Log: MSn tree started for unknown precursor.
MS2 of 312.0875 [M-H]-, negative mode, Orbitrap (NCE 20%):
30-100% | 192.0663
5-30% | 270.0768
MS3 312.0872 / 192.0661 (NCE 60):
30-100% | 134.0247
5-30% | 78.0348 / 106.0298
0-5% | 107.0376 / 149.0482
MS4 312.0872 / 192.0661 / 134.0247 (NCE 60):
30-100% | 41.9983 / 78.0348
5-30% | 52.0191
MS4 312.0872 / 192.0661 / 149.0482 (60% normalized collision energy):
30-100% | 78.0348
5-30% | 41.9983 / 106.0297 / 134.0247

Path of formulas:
C17H14NO5-, minus C7H4O2 gives C10H10NO3-, minus C3H6O gives C7H4NO2-
C17H14NO5-, minus C7H4O2 gives C10H10NO3-, minus C2H3O gives C8H7NO2-
formula	C17H15NO5
smiles	CC(=O)Nc1ccc(OC2(C)OC(=O)c3ccccc3O2)cc1
name	Parcetasal
